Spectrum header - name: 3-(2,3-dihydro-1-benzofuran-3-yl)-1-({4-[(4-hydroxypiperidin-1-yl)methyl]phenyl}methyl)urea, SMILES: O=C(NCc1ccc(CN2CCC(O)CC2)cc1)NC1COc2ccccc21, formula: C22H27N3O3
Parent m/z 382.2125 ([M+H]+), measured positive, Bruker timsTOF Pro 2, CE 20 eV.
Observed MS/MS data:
105.044,999 / 110.025,71 / 130.123,25 / 142.055,25 C9H6N2+ / 177.140,49 C11H17N2+ / 226.066,25 / 249.197,71 / 287.130,25 / 288.179,71 / 355.192,68 C20H25N3O3+
